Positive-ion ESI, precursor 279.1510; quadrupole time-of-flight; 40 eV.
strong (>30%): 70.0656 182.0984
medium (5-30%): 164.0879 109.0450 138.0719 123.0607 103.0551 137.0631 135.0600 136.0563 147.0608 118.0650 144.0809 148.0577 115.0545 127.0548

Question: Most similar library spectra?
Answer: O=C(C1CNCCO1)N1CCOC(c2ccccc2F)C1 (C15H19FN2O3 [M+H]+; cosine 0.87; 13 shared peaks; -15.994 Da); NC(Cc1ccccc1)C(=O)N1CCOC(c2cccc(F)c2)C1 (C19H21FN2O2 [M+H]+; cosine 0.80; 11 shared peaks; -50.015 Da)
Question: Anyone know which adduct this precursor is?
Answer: [M+H]+
Question: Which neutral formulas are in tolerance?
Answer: C17H23ClO (-0.1 ppm), C16H23O2P (+0.6 ppm), C15H19FN2O2 (+2.4 ppm), C10H20ClFN6 (+5.5 ppm); 14 CHNOPSFCl formulas within 10 ppm
Question: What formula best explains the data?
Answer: C15H19FN2O2
Question: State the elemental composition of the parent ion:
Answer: C15H20FN2O2+
Question: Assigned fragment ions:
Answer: 182.0984 C10H13FNO+; 164.0879 C10H11FN+; 138.0719 C8H9FN+; 109.0450 C7H6F+; 70.0656 C4H8N+
Question: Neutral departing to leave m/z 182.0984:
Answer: C5H7NO
Question: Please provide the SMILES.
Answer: O=C(CNC1CC1)N1CCOC(c2ccccc2F)C1
